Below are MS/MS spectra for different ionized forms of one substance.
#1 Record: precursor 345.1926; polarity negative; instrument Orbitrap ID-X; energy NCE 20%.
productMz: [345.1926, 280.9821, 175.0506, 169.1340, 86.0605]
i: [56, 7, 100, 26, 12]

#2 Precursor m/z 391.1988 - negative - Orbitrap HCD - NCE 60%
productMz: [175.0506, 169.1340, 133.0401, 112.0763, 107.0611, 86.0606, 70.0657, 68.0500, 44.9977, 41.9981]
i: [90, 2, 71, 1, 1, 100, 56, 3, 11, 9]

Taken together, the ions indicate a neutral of 346.1999 from 345.1926 as [M-H]-, 346.2006 from 391.1988 as [M+HCOO]-.
1. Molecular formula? C18H26N4O3
2. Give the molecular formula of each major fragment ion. from the [M+HCOO]- precursor, 175.0506 C9H7N2O2-, 133.0401 C7H5N2O-, 86.0606 C4H8NO-, 70.0657 C4H8N-, 41.9981 CNO-
3. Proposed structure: CC(=O)Nc1cccc(NC(=O)N2CCCN(C(=O)C(C)C)CC2)c1
